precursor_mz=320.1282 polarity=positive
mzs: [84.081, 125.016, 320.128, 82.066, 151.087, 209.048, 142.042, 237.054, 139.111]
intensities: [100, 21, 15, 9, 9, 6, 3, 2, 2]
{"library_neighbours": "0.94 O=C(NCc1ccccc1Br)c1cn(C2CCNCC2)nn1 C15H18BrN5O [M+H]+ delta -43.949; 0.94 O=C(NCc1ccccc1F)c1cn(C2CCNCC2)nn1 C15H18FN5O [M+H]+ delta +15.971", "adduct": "[M+H]+", "formula": "C15H18ClN5O", "fragments": "125.016 C7H6Cl+, 84.081 C5H10N+, 82.066 C5H8N+", "diagnostic_ions": "125.016 = chlorobenzyl, 84.081 = tetrahydropyridinium (piperidine type)", "rdbe": "9", "name": "N-[(2-chlorophenyl)methyl]-1-(piperidin-4-yl)-1H-1,2,3-triazole-4-carboxamide", "smiles": "O=C(NCc1ccccc1Cl)c1cn(C2CCNCC2)nn1", "instrument": "Bruker timsTOF Pro 2", "collision_energy": "stepped 20/40/60 eV"}
